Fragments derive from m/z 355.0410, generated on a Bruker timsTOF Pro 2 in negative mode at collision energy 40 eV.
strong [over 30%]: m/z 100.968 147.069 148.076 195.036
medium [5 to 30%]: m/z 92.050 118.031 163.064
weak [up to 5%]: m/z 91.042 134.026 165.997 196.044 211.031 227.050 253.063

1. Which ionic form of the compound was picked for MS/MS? [M-H]-
2. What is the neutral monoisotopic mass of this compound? 356.0476
3. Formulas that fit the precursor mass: C12H15F3N2O3S2 (+1.8 ppm), C10H4F4N10O (-6.4 ppm), C15H12N6OS2 (-8.8 ppm), C11H14F6O4S (-9.6 ppm); 155 CHNOPSFCl formulas within 10 ppm
4. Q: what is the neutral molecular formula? C12H15F3N2O3S2
5. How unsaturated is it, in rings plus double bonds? 5
6. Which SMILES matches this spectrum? CCC(=O)Nc1ccc(S(=O)(=O)NCCSC(F)(F)F)cc1
7. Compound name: N-[4-({2-[(trifluoromethyl)sulfanyl]ethyl}sulfamoyl)phenyl]propanamide
